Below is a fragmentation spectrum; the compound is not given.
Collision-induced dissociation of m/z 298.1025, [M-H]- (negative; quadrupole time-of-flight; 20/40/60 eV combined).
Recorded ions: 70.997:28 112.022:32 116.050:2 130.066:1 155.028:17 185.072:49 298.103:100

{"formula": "C16H17N3OS", "groups": "amide; benzene ring; indole; thiazole", "smiles": "Cc1nc(C)c(C(=O)NCCc2c[nH]c3ccccc23)s1", "name": "N-[2-(1H-indol-3-yl)ethyl]-2,4-dimethyl-1,3-thiazole-5-carboxamide"}
